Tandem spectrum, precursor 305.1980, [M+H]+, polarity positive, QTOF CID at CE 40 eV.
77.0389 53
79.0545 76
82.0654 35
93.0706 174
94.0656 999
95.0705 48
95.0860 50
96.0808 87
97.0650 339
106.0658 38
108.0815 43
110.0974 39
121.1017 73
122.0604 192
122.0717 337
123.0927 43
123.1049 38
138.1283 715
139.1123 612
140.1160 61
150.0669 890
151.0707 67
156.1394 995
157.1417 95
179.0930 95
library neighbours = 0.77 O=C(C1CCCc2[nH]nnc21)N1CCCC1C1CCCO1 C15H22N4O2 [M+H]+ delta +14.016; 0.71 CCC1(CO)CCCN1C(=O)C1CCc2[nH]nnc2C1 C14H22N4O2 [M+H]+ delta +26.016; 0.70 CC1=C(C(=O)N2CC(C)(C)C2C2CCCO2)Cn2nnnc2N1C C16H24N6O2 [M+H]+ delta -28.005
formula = C16H24N4O2
fragments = 156.1394 C9H18NO+; 150.0669 C7H8N3O+; 94.0656 C6H8N+
rdbe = 7
smiles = CC1(C)CN(C(=O)C2CCCc3[nH]nnc32)C1C1CCCO1
name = 4-[3,3-dimethyl-2-(oxolan-2-yl)azetidine-1-carbonyl]-4,5,6,7-tetrahydro-1H-1,2,3-benzotriazole
